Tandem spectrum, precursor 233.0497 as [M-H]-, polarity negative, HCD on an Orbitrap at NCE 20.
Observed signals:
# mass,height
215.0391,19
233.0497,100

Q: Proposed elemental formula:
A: C10H10N4OS
Q: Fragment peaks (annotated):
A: 215.0391 C10H7N4S-
Q: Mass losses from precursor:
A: H2O (water) to 215.0391
Q: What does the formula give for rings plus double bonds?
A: 8
Q: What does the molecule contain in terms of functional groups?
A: aniline nitrogen, thioether, benzene ring
Q: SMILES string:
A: CSc1nc(=O)c(-c2ccccc2N)n[nH]1
